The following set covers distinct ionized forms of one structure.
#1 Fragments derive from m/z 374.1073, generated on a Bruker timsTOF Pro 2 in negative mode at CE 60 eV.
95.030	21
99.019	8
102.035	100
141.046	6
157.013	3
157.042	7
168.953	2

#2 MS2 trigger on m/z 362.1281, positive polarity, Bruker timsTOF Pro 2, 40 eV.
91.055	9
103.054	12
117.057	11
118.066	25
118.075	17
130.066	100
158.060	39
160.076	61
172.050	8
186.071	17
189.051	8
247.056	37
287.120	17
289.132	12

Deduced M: 339.1379 from 374.1073 as [M+Cl]-; 339.1389 from 362.1281 as [M+Na]+.
Which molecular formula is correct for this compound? C19H18FN3O2
Main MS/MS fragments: from the [M+Cl]- precursor, 141.046 C9H5N2-, 102.035 C7H4N-, 99.019 C3H3N2O2-, 95.030 C6H4F-
Any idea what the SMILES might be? CC(C)(NC(=O)CNC(=O)c1ccc(C#N)cc1)c1ccc(F)cc1
